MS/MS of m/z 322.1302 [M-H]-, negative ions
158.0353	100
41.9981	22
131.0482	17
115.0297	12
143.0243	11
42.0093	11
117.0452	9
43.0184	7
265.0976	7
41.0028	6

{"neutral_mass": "323.1382", "candidate_formulas": "C14H21ClF3N3 (-0.4 ppm), C16H21NO6 (+1.8 ppm), C17H17N5O2 (-2.3 ppm), C11H22ClF4N3O (-4.0 ppm); 16 CHNOPSFCl formulas within 5 ppm", "formula": "C17H17N5O2", "rdbe": "12", "smiles": "COC(C(=O)Nc1cccc(-c2nnnn2C)c1)c1ccccc1", "name": "2-methoxy-N-[3-(1-methyl-1H-1,2,3,4-tetrazol-5-yl)phenyl]-2-phenylacetamide", "instrument": "Orbitrap ID-X", "collision_energy": "NCE 60"}
